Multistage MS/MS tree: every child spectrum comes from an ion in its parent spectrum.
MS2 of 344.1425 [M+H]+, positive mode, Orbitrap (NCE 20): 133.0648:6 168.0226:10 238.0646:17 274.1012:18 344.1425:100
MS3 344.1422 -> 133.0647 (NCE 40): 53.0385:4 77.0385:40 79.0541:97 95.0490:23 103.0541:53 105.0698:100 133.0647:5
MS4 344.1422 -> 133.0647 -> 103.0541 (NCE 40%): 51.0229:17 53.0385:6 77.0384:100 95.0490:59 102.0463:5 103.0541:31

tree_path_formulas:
C18H22N3O2S+ -(C9H13N3OS)-> C9H9O+ -(CH2O)-> C8H7+
{"formula": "C18H21N3O2S", "smiles": "Cc1ccc(C(=O)CSc2ccc(NC(=O)C(C)C)nn2)c(C)c1"}
